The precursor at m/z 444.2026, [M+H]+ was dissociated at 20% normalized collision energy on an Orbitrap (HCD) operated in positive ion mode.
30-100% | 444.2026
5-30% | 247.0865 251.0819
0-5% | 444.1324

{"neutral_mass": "443.1957", "candidate_formulas": "C25H25N5O3 (-0.9 ppm), C16H30F5NO7 (+2.4 ppm), C16H31ClF5N3O3 (-4.7 ppm), C16H32F2N5O3PS (+4.9 ppm); 66 CHNOPSFCl formulas within 5 ppm", "formula": "C25H25N5O3", "smiles": "Cc1ccc2nc(-c3cccnc3)cc(C(=O)N3CCCC3CC3(C)NC(=O)NC3=O)c2c1"}
